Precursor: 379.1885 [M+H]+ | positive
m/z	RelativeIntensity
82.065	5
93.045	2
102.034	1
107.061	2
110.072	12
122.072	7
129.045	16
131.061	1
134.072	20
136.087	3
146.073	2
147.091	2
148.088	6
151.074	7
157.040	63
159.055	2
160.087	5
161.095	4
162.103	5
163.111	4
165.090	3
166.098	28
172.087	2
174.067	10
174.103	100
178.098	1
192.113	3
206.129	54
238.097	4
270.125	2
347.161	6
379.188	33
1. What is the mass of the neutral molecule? 378.1804
2. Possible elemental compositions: C20H22N6O2 (+2.1 ppm), C10H29ClFN8O2P (-3.0 ppm), C17H26ClF3N4 (+3.7 ppm), C22H28F2OS (-4.4 ppm), C20H27FN2O2S (+9.2 ppm); 80 CHNOPSFCl formulas within 10 ppm
3. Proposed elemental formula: C20H22N6O2
4. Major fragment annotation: 206.129 C11H16N3O+; 174.103 C10H12N3+; 166.098 C8H12N3O+; 157.040 C9H5N2O+; 134.072 C7H8N3+
5. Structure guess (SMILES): c1cc2cc(C(=O)NCC3CC(OC)CN3c3cc(C)ncn3)cnc2cn1
6. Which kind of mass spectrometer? Bruker timsTOF Pro 2
7. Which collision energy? 40 eV
8. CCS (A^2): 197.7
